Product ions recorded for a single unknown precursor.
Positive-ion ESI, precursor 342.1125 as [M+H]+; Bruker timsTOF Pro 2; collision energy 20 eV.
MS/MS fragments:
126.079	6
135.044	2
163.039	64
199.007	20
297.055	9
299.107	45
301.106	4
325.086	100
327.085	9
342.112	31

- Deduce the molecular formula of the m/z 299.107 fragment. C13H19N2O4S+
- Write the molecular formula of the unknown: C14H19N3O5S
- What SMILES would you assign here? NC(=O)N1CCCN(S(=O)(=O)c2ccc3c(c2)OCCO3)CC1
